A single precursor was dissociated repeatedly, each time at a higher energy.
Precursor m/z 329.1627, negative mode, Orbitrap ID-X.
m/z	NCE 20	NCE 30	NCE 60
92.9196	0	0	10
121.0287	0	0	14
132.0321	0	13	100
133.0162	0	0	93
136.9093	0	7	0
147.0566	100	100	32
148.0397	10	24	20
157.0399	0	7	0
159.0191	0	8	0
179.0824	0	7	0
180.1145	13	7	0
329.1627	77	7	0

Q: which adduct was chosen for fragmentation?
[M-H]-
Fragment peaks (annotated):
148.0397 C8H6NO2-, 147.0566 C8H7N2O-
Which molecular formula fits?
C17H22N4O3
Annotation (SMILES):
COc1cccc(C=NNC(=O)CCc2c(C)n[nH]c2C)c1OC
